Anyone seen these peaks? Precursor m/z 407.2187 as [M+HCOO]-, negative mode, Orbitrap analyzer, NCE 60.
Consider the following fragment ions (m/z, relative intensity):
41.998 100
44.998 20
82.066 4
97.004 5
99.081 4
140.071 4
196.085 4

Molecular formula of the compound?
C20H30N2O4
Predicted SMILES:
CCCCC(C=O)NC(=O)C(CC(C)C)NC(=O)OCc1ccccc1
What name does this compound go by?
calpeptin
